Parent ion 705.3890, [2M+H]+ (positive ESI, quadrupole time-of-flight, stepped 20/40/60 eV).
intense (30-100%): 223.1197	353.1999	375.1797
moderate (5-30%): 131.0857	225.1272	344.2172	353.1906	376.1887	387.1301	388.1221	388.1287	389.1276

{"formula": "C20H24N4O2", "smiles": "O=C(c1cn(C2CCOC2)nn1)N(C1CC1)C1CCCc2ccccc21"}
